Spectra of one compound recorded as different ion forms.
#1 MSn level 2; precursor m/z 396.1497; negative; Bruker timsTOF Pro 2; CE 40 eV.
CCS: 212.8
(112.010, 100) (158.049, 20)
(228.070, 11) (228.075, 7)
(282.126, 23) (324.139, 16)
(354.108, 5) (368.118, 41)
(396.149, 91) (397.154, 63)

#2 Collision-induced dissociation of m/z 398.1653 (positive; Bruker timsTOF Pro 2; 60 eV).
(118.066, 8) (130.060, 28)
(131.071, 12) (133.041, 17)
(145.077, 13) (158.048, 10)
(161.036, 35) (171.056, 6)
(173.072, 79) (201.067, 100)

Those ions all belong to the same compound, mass 397.1570 from 396.1497 as [M-H]-; 397.1580 from 398.1653 as [M+H]+.
Question: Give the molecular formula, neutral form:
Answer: C20H23N5O2S
Question: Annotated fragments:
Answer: from the [M-H]- precursor, 368.118 C18H18N5O2S-; 282.126 C16H16N3O2-; 112.010 C4H4N2S-
Question: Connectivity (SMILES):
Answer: Cc1csc(NC2CCN(C(=O)c3ccc4c(c3)[nH]c(=O)n4C3CC3)CC2)n1
